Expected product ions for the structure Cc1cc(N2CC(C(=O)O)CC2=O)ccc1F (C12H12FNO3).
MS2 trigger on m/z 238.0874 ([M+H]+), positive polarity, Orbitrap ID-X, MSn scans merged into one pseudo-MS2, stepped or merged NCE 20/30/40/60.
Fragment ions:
57.0134 : 6 / 59.0291 : 2 / 63.0228 : 3 / 83.0290 : 31 / 89.0385 : 3 C7H5+ / 91.0541 : 4 C7H7+ / 109.0447 : 35 C7H6F+ / 110.0525 : 18 C7H7F+ / 111.0602 : 5 C7H8F+ / 136.0556 : 4 C8H7FN+
138.0712 : 100 C8H9FN+ / 192.0818 : 12 C11H11FNO+ / 238.0874 : 30 C12H13FNO3+
